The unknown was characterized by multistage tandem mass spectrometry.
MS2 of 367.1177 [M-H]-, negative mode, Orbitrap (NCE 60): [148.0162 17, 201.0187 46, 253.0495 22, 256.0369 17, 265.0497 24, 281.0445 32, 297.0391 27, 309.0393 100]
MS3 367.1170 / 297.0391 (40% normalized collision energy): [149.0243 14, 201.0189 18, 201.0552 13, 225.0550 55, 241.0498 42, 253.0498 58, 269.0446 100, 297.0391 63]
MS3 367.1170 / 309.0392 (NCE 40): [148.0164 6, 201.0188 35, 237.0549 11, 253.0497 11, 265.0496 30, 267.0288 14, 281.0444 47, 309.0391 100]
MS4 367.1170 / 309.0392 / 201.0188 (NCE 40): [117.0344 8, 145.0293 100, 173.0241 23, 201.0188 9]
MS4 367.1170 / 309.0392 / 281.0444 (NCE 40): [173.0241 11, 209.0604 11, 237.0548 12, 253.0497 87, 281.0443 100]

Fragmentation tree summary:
C21H19O6-, minus C5H10 gives C16H9O6-
C21H19O6-, minus C4H10 gives C17H9O6-, minus C6H4O2 gives C11H5O4-
C21H19O6-, minus C4H10 gives C17H9O6-, minus CO gives C16H9O5-
formula	C21H20O6
class	Isoflavonoids / Hydroxyisoflavonoids
smiles	COc1c(CC=C(C)C)c(O)cc2oc(=O)c(-c3ccc(O)cc3O)cc12
name	Glycycoumarin
main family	Fabaceae
